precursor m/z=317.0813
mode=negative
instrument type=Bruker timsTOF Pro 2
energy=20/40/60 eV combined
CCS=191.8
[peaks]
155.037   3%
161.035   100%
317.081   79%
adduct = [M-H]-
formula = C15H15ClN4O2
precursor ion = C15H14ClN4O2-
fragments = 161.035 C8H5N2O2-
smiles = CC(C)c1ncc(Cl)c(C(=O)Nc2ccc(C(N)=O)cc2)n1
